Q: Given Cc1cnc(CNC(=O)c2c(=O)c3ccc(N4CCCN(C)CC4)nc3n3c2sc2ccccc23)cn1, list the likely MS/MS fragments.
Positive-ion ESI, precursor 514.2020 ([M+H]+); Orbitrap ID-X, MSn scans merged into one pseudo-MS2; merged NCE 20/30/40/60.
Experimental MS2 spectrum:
70.0651   3% / 72.0805   14%
253.0433   4% / 280.0542   15%
294.0697   6% / 365.1431   14%
391.1223   67% / 409.1330   100%
514.2033   38%
